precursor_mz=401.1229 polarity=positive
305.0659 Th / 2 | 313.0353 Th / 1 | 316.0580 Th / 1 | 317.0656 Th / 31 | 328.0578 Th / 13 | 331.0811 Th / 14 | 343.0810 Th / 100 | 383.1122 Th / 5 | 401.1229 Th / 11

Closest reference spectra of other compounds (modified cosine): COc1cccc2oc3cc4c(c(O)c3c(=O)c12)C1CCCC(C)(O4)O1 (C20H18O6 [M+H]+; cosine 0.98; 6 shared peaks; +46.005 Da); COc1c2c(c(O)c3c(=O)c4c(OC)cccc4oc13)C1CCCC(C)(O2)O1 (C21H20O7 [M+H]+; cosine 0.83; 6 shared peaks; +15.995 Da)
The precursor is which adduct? [M+H]+
Candidate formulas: C10H24F3N4O5PS (-0.2 ppm), C21H20O8 (-0.5 ppm), C17H31Cl2O2PS (-0.8 ppm), C12H22F2N6O3S2 (-1.7 ppm), C19H20ClF3N2O2 (-2.3 ppm); 95 CHNOPSFCl formulas within 5 ppm
Give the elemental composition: C21H20O8
Peak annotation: 383.1122 C21H19O7+; 343.0810 C18H15O7+; 331.0811 C17H15O7+; 328.0578 C17H12O7+; 317.0656 C16H13O7+
So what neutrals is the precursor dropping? H2O (water) to 383.1122
Calc. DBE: 12
Translate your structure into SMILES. c1cc2oc3c(OC)c4c(c(O)c3c(=O)c2c(OC)c1O)C1CCCC(C)(O4)O1
Which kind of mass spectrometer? Orbitrap ID-X
CE: NCE 30%
